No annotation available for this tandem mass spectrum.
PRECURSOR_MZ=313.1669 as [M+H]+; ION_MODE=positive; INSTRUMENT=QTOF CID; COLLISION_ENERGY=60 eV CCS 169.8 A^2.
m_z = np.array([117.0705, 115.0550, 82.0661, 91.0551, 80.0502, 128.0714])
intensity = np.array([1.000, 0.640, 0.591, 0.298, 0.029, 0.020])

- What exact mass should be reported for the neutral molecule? 312.1586
- Annotate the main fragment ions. 117.0705 C9H9+; 115.0550 C9H7+; 91.0551 C7H7+; 82.0661 C5H8N+
- Assign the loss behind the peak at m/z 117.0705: C8H12N4O2
- Formula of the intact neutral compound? C17H20N4O2
- Which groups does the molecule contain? carboxylic acid; secondary amine; benzene ring
- Structure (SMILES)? c1cn(C2CC(C(=O)O)CC2NC2CCc3ccccc32)nn1
